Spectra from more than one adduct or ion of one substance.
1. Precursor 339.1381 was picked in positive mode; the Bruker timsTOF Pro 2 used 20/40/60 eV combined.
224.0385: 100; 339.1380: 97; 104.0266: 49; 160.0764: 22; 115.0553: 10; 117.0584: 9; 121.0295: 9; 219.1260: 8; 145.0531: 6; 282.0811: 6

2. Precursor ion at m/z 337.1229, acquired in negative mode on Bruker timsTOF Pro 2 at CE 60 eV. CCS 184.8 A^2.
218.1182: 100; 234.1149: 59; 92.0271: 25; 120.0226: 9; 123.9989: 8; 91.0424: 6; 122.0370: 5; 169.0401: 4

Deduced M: 338.1308 from 339.1381 as [M+H]+, 338.1302 from 337.1229 as [M-H]-.
{"formula": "C16H22N2O4S", "fragments": "from the [M-H]- precursor, 218.1182 C13H16NO2-, 123.9989 C6H4OS-, 92.0271 C6H4O-, 91.0424 C6H5N-", "smiles": "CC1CN(C(=O)c2ccc(S(=O)(=O)NC3CC3)cc2)CCCO1"}
